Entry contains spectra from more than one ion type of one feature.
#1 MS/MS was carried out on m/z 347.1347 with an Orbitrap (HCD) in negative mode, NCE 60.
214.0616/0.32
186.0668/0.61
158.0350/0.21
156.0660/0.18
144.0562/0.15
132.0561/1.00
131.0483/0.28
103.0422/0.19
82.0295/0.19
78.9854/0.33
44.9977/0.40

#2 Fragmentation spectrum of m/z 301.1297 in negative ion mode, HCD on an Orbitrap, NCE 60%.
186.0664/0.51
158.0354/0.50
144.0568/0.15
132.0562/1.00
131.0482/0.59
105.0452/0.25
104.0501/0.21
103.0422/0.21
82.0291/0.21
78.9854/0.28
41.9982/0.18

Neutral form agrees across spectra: 302.1365 from 347.1347 as [M+HCOO]-, 302.1370 from 301.1297 as [M-H]-.
formula: C15H18N4O3
fragments: from the [M+HCOO]- precursor, 214.0616 C11H8N3O2-; 186.0668 C10H8N3O-; 158.0350 C8H4N3O-; 132.0561 C7H6N3-; 131.0483 C7H5N3-
smiles: COCCN1CC(C(=O)Nc2ccc3[nH]ncc3c2)CC1=O
